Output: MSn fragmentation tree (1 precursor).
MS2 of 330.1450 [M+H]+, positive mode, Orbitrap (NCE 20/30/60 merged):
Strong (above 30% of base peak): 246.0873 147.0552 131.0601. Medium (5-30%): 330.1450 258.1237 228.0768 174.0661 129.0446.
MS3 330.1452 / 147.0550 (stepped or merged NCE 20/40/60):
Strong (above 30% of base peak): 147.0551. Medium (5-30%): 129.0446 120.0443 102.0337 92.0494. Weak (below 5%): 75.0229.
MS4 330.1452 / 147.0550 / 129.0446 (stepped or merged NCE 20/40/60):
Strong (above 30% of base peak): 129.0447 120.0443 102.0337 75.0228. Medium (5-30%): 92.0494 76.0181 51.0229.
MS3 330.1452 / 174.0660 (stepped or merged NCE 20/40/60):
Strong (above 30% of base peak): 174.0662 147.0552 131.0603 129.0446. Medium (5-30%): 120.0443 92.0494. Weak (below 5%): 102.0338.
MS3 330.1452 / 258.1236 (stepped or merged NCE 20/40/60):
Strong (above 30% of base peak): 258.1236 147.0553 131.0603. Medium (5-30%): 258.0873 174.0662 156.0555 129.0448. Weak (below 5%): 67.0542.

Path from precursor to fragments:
C17H20N3O4+, minus C8H12O3 gives C9H8N3O+
C17H20N3O4+, minus C3H4O2 gives C14H16N3O2+
Predicted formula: C17H19N3O4. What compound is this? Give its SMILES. C1CC(N(CCC(=O)O)C(=O)c2nccc3cccnc23)CCO1.
